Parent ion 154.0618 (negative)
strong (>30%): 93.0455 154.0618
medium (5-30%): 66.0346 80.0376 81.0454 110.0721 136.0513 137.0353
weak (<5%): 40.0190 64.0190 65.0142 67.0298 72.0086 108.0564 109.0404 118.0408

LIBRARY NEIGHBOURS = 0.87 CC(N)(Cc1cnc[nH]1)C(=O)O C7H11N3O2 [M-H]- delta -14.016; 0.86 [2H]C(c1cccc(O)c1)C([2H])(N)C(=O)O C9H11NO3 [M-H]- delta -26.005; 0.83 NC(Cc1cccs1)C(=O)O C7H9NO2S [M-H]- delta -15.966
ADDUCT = [M-H]-
FORMULA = C6H9N3O2
FRAGMENTS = 137.0353 C6H5N2O2-; 136.0513 C6H6N3O-; 110.0721 C5H8N3-; 93.0455 C5H5N2-; 81.0454 C4H5N2-; 80.0376 C4H4N2-; 67.0298 C3H3N2-; 66.0346 C4H4N-
CLASS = Amino acids, peptides, and analogues
SMILES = NC(Cc1cnc[nH]1)C(=O)O
NAME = L-histidine
REPORTED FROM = Caenorhabditis elegans, Phaseolus vulgaris, Trigonella foenum-graecum and 13 more
INSTRUMENT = Orbitrap ID-X, MSn scans merged into one pseudo-MS2
COLLISION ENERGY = NCE 20/30/40/60 merged
